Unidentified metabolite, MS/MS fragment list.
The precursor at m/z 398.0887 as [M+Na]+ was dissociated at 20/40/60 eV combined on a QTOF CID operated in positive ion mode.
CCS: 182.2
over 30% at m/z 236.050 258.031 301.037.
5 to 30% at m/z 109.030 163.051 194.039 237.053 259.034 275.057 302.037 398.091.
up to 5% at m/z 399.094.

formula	C16H17N5O4S
smiles	Cc1occc1-c1nnc(SCC(=O)NC(=O)NCc2ccco2)n1C
